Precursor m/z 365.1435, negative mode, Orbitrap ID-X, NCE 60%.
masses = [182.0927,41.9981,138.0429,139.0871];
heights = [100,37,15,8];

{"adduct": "[M-H]-", "candidate_formulas": "C10H26ClF2N6O2P (-1.0 ppm), C17H20F2N4O3 (+1.2 ppm), C20H22N4OS (-1.8 ppm), C9H24F2N6O5S (+3.0 ppm), C13H24F5N2O2P (+3.3 ppm); 41 CHNOPSFCl formulas within 5 ppm", "formula": "C17H20F2N4O3", "smiles": "CC(NC(=O)N1CCC2(CC1)NC(=O)N(C)C2=O)c1cccc(F)c1F"}
